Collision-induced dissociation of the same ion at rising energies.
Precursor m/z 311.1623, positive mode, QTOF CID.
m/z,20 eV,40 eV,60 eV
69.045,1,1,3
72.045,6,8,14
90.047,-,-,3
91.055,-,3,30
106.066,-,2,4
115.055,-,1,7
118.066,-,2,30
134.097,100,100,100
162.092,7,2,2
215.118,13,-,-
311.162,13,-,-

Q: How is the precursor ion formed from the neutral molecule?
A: [M+H]+
Q: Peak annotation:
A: 134.097 C9H12N+, 118.066 C8H8N+, 91.055 C7H7+, 72.045 C3H6NO+
Q: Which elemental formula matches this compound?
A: C16H18N6O
Q: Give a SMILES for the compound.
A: N(C)(C)C(=O)C(c1ccccc1)n1cc(Cn2ccnc2)nn1
